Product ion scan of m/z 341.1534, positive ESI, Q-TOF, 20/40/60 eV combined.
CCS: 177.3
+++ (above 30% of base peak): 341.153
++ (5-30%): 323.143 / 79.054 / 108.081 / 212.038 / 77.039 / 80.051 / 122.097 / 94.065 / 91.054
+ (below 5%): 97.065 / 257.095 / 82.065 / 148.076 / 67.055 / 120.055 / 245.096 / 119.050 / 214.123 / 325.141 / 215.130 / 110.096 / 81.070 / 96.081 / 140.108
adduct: [M+H]+
fragments: 323.143 C16H23N2O3S+; 212.038 C9H10NO3S+; 108.081 C7H10N+; 79.054 C6H7+; 77.039 C6H5+
neutral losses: H2O (water) to 323.143
formula: C16H24N2O4S
groups: alcohol, tertiary amine, sulfonamide, benzene ring, piperidine, pyrrolidine
smiles: CN(C)S(=O)(=O)c1ccc(OCCN2CC3C(CO)C3C2)cc1
